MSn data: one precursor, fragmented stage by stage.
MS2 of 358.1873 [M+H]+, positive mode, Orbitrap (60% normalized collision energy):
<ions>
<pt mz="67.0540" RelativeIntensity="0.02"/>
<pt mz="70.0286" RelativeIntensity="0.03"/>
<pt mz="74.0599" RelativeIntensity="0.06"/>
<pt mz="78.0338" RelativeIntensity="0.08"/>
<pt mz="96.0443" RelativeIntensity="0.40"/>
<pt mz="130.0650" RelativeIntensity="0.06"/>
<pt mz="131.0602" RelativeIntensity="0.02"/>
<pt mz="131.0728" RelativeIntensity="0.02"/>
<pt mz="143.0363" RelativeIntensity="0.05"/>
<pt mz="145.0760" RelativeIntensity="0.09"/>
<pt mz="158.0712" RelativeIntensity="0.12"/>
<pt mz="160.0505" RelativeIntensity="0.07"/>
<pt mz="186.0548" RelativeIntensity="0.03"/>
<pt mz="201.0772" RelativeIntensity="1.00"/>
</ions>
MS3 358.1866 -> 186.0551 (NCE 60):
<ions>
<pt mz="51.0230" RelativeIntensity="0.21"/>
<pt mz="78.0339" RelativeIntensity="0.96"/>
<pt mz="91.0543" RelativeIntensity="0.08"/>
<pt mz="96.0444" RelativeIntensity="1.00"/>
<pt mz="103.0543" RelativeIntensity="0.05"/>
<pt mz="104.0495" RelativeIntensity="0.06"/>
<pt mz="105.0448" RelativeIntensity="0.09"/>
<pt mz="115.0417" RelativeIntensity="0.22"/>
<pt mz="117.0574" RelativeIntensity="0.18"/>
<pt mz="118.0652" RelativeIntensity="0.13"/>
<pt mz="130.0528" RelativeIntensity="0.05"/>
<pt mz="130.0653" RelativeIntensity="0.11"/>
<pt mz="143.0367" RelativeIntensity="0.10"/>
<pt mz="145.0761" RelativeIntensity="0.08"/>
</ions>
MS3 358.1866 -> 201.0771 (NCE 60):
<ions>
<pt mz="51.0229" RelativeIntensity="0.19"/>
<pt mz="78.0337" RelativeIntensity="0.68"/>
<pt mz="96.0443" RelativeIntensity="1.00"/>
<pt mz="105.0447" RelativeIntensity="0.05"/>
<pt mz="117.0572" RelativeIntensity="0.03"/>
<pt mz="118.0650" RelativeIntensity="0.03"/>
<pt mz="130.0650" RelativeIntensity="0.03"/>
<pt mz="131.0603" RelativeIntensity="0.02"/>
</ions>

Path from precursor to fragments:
C18H24N5O3+ -(C8H15NO2)-> C10H9N4O+
What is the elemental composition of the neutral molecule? C18H23N5O3. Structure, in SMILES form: Cc1cc(NC(=O)N2CCOC3(CCCOC3)C2)n(-c2ccccn2)n1.
